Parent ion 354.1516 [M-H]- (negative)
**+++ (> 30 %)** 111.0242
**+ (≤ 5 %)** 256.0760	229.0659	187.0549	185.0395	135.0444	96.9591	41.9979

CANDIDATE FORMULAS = C21H22FNO3 (+1.4 ppm), C9H22F5N7S (+3.2 ppm), C21H25NO2S (-4.9 ppm); 27 CHNOPSFCl formulas within 5 ppm
FORMULA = C21H22FNO3
PRECURSOR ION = C21H21FNO3-
GROUPS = amide; benzene ring; aryl fluoride
SMILES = O=C(NC1CCC12CCOCC2)c1cccc(Oc2ccc(F)cc2)c1
INSTRUMENT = Orbitrap ID-X
COLLISION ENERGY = NCE 60%
